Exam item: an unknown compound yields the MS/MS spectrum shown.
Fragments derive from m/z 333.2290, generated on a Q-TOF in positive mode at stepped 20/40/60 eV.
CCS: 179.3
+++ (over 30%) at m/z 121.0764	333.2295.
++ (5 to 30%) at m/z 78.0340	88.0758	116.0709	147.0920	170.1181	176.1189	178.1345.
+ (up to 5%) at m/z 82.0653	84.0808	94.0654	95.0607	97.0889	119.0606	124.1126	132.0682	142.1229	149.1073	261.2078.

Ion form [M+H]+; neutral M computed as 333.2290 - 1.0073 = 332.2217.
Note: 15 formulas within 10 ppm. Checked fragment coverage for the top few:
C11H28N10S -0.6 ppm, 49%
C18H28N4O2 +1.5 ppm, 99%
C11H25FN10O +6.1 ppm, 60%
C13H26F2N8 -9.4 ppm, 52%
C14H24N10 +9.6 ppm, 66%
The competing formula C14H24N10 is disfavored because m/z 170.1181, explained by C18H28N4O2 as C9H16NO2+, is not a subformula ion of it.
C18H28N4O2 explains the most fragment signal, so it is taken as the formula (+1.5 ppm, 7 rings plus double bonds).
Reading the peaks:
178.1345 C10H16N3+, loss of C8H13NO2
176.1189 C10H14N3+, loss of C8H15NO2
170.1181 C9H16NO2+, loss of C9H13N3
147.0920 C9H11N2+, loss of C9H18N2O2
121.0764 C7H9N2+, loss of C11H20N2O2
116.0709 C5H10NO2+, loss of C13H19N3
88.0758 C4H10NO+, loss of C14H19N3O
Interpreted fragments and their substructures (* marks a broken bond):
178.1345 *CN1CCN(c2ccccn2)CC1
176.1189 *CN1CCN(c2ccccn2)CC1
170.1181 *CC1CCCN(C(C)C(=O)O)C1
147.0920 *CCN(CC*)c1ccccn1
On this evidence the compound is 2-(3-{[4-(pyridin-2-yl)piperazin-1-yl]methyl}piperidin-1-yl)propanoic acid (C18H28N4O2), SMILES CC(C(=O)O)N1CCCC(CN2CCN(c3ccccn3)CC2)C1.
